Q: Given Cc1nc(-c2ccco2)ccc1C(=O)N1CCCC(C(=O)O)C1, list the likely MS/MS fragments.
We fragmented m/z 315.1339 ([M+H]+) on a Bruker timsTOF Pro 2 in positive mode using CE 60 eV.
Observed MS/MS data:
77.0394 16 C6H5+
91.0551 5
103.0550 58
117.0587 5 C8H7N+
128.0501 11 C9H6N+
130.0661 70 C9H8N+
131.0500 25
157.0536 12 C10H7NO+
158.0610 100 C10H8NO+
186.0563 10 C11H8NO2+
CCS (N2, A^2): 171.9
